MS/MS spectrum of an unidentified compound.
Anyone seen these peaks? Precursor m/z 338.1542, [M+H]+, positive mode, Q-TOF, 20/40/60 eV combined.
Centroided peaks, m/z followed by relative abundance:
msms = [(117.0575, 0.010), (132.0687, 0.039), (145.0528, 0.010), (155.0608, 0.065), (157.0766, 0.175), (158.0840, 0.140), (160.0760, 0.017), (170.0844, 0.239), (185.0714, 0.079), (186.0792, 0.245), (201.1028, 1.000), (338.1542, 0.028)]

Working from [M+H]+: M = 338.1542 - 1.0073 = 337.1469 Da.
47 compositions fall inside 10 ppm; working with C16H23N3O3S (+2.7 ppm; RDBE 7).
Explaining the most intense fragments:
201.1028 C12H13N2O+, loss of C4H11NO2S
186.0792 C11H10N2O+, loss of C5H14NO2S
185.0714 C11H9N2O+, loss of C5H15NO2S
158.0840 C10H10N2+, loss of C6H14NO3S
157.0766 C10H9N2+, loss of C6H15NO3S
155.0608 C10H7N2+, loss of C6H17NO3S
Which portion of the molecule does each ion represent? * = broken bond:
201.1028 *C(c1ccc(OC)cc1)c1nccn1C
Annotated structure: N-[(4-methoxyphenyl)(1-methyl-1H-imidazol-2-yl)methyl]butane-1-sulfonamide (C16H23N3O3S), CCCCS(=O)(=O)NC(c1ccc(OC)cc1)c1nccn1C
WARNING: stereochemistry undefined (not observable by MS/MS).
